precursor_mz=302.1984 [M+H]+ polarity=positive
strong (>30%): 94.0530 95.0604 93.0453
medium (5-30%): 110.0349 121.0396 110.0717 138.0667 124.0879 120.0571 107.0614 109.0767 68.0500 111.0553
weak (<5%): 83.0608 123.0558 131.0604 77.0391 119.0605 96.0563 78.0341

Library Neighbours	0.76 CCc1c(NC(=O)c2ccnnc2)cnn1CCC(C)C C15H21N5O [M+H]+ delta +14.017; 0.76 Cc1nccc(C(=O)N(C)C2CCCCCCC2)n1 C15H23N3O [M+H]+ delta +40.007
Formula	C16H23N5O
Groups	amide; pyrazole
Smiles	CCc1c(NC(=O)c2ccnnc2C)cnn1CCC(C)C
Instrument	Bruker timsTOF Pro 2
Collision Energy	60 eV
Ccs	182.3
